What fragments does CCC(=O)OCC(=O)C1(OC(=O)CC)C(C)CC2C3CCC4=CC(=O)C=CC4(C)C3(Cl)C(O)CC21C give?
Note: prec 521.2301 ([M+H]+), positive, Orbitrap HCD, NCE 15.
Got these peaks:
30-100%: 57.0332, 115.0386, 279.1742, 291.1742, 301.1586, 306.1849, 319.1690, 337.1803, 393.2067, 503.2195
5-30%: 277.1586, 337.1349
